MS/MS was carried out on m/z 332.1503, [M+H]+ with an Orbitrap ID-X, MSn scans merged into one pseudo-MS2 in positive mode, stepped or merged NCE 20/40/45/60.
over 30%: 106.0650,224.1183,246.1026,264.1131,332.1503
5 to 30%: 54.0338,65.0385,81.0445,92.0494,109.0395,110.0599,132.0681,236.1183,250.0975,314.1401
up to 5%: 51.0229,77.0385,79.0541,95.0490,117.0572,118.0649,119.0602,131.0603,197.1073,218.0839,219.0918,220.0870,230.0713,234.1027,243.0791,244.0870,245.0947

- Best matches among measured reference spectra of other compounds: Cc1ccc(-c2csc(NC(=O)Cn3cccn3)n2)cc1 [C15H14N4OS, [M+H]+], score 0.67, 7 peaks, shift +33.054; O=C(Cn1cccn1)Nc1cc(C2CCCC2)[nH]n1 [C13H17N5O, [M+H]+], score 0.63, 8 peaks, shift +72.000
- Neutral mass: 331.1433
- Predicted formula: C19H17N5O
- Parent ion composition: C19H18N5O+
- Proposed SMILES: Cc1cccn2cc(-c3ccccc3NC(=O)Cn3cccn3)nc12
